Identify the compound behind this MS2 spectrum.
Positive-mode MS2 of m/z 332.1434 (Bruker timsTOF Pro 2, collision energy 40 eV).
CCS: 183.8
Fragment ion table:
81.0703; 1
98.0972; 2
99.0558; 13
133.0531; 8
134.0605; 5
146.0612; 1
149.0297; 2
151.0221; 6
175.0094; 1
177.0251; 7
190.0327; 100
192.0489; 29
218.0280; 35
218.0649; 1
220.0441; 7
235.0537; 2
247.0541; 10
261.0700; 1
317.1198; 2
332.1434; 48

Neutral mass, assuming [M+H]+: 332.1434 - 1.0073 = 331.1361 Da.
Within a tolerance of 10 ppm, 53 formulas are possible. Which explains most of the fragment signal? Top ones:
C8H23FN7O2PS +1.7 ppm, 90%
C17H21N3O2S +2.0 ppm, 100%
C12H22ClN7S +4.6 ppm, 94%
C14H19F2N3O4 +5.3 ppm, 94%
C10H18FN9OS +6.7 ppm, 100%
Parsimony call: C17H21N3O2S (+2.0 ppm, RDBE 9) beats C10H18FN9OS, which covers the fragments equally but needs more heteroatom kinds.
Major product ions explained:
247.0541 C12H11N2O2S+, loss of C5H11N
220.0441 C11H10NO2S+, loss of C6H12N2
218.0280 C11H8NO2S+, loss of C6H14N2
192.0489 C10H10NOS+, loss of C7H12N2O
190.0327 C10H8NOS+, loss of C7H14N2O
177.0251 C9H7NOS+, loss of C8H15N2O
99.0558 C4H7N2O+, loss of C13H15NOS
Substructures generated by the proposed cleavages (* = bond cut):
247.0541 *CN(*)C(=O)c1cnc(-c2ccc(OC)cc2)s1
220.0441 *C(=O)c1cnc(-c2ccc(OC)cc2)s1
218.0280 *C(=O)c1cnc(-c2ccc(OC)cc2)s1
192.0489 *c1cnc(-c2ccc(OC)cc2)s1
Verdict: COc1ccc(-c2ncc(C(=O)N3CCC(N)CC3C)s2)cc1 (formula C17H21N3O2S).
